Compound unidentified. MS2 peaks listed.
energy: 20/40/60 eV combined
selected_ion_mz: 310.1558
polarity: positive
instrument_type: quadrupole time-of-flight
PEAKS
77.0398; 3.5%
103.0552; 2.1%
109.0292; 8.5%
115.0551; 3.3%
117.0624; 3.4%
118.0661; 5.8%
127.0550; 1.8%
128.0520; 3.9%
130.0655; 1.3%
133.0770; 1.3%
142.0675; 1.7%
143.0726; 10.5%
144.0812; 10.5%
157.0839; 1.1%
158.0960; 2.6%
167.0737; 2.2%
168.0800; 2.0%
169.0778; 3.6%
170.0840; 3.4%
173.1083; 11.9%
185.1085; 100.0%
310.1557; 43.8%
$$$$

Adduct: [M+H]+
Formula: C18H19N3O2
Groups: amide, benzene ring, furan, pyrazole
Smiles: Cc1ccc(C(=O)NCc2c(C)nn(-c3ccccc3)c2C)o1
